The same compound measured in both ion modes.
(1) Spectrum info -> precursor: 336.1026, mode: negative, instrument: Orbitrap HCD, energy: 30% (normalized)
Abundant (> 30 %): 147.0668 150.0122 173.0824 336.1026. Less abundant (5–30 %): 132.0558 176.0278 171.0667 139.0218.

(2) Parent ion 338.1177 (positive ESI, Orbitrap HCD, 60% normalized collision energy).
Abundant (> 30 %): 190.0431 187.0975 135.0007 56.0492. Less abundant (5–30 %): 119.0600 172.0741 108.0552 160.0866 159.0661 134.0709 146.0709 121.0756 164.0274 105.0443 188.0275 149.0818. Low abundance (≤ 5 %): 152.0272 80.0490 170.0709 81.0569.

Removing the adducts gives 337.1099 from 336.1026 as [M-H]-, 337.1104 from 338.1177 as [M+H]+.
1. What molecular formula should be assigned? C16H15N7S
2. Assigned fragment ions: from the [M-H]- precursor, 176.0278 C8H6N3S-; 173.0824 C9H9N4-; 150.0122 C6H4N3S-; 147.0668 C7H7N4-; 132.0558 C7H6N3-
3. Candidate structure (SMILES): Cc1cc(NC2CN(c3ncnc4ccsc34)C2)n2nccc2n1
